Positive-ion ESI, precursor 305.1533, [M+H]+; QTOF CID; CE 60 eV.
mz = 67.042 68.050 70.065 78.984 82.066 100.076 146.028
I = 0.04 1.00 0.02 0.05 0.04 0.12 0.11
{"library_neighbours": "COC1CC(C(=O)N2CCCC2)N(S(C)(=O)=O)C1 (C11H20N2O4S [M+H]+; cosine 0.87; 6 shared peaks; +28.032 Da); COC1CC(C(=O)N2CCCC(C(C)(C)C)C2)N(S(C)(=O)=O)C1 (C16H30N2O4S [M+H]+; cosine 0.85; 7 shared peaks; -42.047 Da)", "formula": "C13H24N2O4S", "fragments": "146.028 C5H8NO2S+; 100.076 C5H10NO+; 82.066 C5H8N+; 78.984 CH3O2S+; 68.050 C4H6N+", "smiles": "O=S(C)(=O)N1CC(OC)CC1C(=O)N(C)CC1CCC1", "name": "(2R,4S)-N-(cyclobutylmethyl)-1-methanesulfonyl-4-methoxy-N-methylpyrrolidine-2-carboxamide"}
